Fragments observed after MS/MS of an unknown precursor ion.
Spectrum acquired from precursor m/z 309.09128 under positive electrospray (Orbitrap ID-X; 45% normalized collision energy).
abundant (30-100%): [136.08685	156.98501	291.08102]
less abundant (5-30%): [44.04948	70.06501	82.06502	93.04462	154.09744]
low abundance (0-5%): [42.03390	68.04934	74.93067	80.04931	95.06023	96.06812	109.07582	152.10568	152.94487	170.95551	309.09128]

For [M+H]+ the neutral molecule weighs 309.09128 - 1.0073 = 308.0840.
Accurate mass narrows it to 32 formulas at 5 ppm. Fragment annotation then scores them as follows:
C14H14ClFN4O 0.0 ppm, 98%
C13H14FN4O2P +0.5 ppm, 98%
C9H11F3N6O3 -1.5 ppm, 98%
C10H15F2N4O3P -3.2 ppm, 98%
No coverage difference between C14H14ClFN4O and C9H11F3N6O3 was observed; formula = C14H14ClFN4O (0.0 ppm, RDBE 9).
Peak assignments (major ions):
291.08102 C14H13ClFN4+, loss of water (H2O)
156.98501 C7H3ClFO+, loss of C7H12N4
136.08685 C7H10N3+, loss of C7H5ClFNO
93.04462 C5H5N2+, loss of C9H10ClFN2O
44.04948 C2H6N+, loss of C12H9ClFN3O
Cleavage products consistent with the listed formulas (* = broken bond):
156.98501 *C(=O)c1c(F)cccc1Cl
136.08685 *Cc1nccc(N(C)C)n1
93.04462 *Cc1nccc(*)n1
Verdict: CN(C)c1ccnc(CNC(=O)c2c(F)cccc2Cl)n1 (formula C14H14ClFN4O).
